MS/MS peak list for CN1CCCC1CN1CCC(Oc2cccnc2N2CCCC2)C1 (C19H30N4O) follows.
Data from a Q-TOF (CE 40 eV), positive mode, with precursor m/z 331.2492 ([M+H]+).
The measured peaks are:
70.0652 | 9 = C4H8N+
84.0808 | 16 = C5H10N+
96.0808 | 4 = C6H10N+
98.0967 | 100 = C6H12N+
165.1029 | 9 = C9H13N2O+
167.1550 | 14 = C10H19N2+
CCS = 171.7
